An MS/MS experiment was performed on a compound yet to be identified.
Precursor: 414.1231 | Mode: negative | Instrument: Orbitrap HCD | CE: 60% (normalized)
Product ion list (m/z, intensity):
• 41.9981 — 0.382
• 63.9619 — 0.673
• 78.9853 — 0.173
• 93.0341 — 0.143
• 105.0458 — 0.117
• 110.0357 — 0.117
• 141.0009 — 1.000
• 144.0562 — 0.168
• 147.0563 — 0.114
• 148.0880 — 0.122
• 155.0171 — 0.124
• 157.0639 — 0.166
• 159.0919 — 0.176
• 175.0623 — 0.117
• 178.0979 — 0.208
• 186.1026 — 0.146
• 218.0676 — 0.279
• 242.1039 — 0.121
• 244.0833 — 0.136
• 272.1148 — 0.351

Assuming [M-H]-, subtracting the adduct gives 414.1231 + 1.0073 = 415.1304 Da for the neutral.
Formula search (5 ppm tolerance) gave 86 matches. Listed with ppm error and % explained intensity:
C13H22N9O3PS 0.0 ppm, 100%
C14H22ClN9O2S -0.5 ppm, 100%
C15H25F3N3O3PS -0.6 ppm, 98%
C19H21N5O4S -2.5 ppm, 100%
Tie-break: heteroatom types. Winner C19H21N5O4S (-2.5 ppm, RDBE 12); runner-up C13H22N9O3PS needs more element kinds.
Which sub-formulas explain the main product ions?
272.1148 C13H14N5O2-, loss of C6H6O2S
218.0676 C9H8N5O2-, loss of C10H12O2S
178.0979 C9H12N3O-, loss of C10H8N2O3S
141.0009 C6H5O2S-, loss of C13H15N5O2
78.9853 CH3O2S-, loss of C18H17N5O2
63.9619 O2S-, loss of C19H20N5O2
41.9981 CNO-, loss of C18H20N4O3S; cyanate
ID: CCC(CS(=O)(=O)c1ccccc1)NC(=O)c1cnn(-c2ccc(=O)[nH]n2)c1C  FORMULA: C19H21N5O4S
